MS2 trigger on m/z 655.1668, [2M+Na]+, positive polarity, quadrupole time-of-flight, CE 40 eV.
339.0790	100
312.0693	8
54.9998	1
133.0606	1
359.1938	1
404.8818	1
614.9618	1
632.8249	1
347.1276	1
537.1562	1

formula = C16H16N2O3S
rdbe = 10
smiles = COc1cccc(-c2nc(-c3c(C)noc3C)cs2)c1OC
